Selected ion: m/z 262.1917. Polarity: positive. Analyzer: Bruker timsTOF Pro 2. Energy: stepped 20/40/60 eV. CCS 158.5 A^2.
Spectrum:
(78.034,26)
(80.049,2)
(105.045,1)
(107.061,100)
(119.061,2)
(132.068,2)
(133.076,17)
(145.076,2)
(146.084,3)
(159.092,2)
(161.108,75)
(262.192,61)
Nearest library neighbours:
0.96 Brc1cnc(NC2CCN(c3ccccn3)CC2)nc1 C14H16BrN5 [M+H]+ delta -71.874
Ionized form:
[M+H]+
What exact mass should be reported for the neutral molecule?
261.1841
Formulas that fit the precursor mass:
C15H23N3O (+1.2 ppm), C12H24FN3O2 (-3.2 ppm), C8H20FN9 (+7.1 ppm); 5 CHNOPSFCl formulas within 10 ppm
What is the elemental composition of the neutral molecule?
C15H23N3O
Annotate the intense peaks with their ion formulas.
161.108 C10H13N2+; 107.061 C6H7N2+; 78.034 C5H4N+
DBE:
6
SMILES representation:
OC1CCC(NC2CCN(c3ccccn3)CC2)C1
